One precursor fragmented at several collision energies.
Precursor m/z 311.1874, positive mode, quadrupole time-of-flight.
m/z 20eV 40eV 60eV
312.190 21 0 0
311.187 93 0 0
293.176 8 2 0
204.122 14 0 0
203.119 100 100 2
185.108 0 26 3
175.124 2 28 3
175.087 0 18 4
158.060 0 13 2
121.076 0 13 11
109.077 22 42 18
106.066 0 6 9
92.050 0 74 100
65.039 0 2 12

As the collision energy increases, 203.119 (C12H15N2O+) gives way to 92.050 (C6H6N+) as the dominant ion.
What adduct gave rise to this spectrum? [M+H]+. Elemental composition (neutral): C18H22N4O. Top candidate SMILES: c1cccnc1CN1CCCC(C(=O)Nc2cccc(C)n2)C1. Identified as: N-(6-methylpyridin-2-yl)-1-[(pyridin-2-yl)methyl]piperidine-3-carboxamide.
